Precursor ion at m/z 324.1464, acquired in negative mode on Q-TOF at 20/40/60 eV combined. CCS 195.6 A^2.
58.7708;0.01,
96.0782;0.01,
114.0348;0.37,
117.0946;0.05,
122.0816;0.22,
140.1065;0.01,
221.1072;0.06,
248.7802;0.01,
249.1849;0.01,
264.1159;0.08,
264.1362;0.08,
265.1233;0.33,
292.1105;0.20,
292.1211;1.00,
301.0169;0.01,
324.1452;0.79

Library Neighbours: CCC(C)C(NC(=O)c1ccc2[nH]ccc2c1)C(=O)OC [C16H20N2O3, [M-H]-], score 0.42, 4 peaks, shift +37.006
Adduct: [M-H]-
Neutral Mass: 325.1539
Candidate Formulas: C13H24FNO7 (0.0 ppm), C17H19N5O2 (-0.6 ppm), C11H25Cl2N7 (-3.6 ppm), C14H20FN5O3 (-4.1 ppm), C13H27NO6S (-6.9 ppm); 28 CHNOPSFCl formulas within 10 ppm
Formula: C17H19N5O2
Fragments: 292.1211 C16H14N5O-, 114.0348 C8H4N-
Neutral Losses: CH4O (methanol) to 292.1211
Smiles: COC1CN(C(=O)c2cccc3cc[nH]c23)CC1c1cn(C)nn1
